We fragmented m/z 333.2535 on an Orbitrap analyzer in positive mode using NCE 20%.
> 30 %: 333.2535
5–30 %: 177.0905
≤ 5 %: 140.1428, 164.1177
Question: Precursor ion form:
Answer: [M+H]+
Question: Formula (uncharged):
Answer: C20H32N2O2
Question: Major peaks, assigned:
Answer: 177.0905 C11H13O2+
Question: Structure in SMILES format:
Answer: C(C)(C)N1CCC(CNC(=O)c2ccc(OCCCC)cc2)CC1
